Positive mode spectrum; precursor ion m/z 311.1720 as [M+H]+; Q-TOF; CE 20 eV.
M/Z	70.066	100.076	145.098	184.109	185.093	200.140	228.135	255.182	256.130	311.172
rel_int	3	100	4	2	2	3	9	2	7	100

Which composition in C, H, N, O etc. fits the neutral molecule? C14H22N4O4. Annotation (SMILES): CCc1noc(COC2CN(C(=O)C3CN(C)CCO3)C2)n1.
